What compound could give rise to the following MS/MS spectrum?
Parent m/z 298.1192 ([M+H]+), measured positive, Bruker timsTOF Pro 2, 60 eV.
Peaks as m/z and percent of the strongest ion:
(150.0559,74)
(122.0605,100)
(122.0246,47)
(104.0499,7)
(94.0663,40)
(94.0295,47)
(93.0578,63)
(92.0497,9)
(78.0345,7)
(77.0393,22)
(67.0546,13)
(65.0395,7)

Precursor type [M+H]+; M(neutral) = 298.1192 - 1.0073 = 297.1119 Da.
Of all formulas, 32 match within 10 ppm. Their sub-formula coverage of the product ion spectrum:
C13H16FN3O4 -1.9 ppm, 100%
C16H15N3O3 +2.0 ppm, 100%
C14H20NO4P -3.6 ppm, 100%
C15H20ClNO3 -4.2 ppm, 100%
C11H16ClN7O +4.8 ppm, 100%
Fragment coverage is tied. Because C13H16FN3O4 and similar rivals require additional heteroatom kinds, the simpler C16H15N3O3 is chosen (+2.0 ppm; RDBE 11).
So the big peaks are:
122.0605 C7H8NO+, loss of C9H8N2O2
94.0663 C6H8N+, loss of C10H8N2O3
94.0295 C5H4NO+, loss of C11H12N2O2
93.0578 C6H7N+, loss of C10H9N2O3
92.0497 C6H6N+, loss of C10H10N2O3
77.0393 C6H5+, loss of C10H11N3O3; phenyl
67.0546 C5H7+, loss of C11H9N3O3
These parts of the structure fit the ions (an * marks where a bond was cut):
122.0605 *c1coc(C2CCC2)n1
77.0393 *c1ccccc1*
Formula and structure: C16H15N3O3; COc1ccccc1-c1noc(-c2coc(C3CCC3)n2)n1
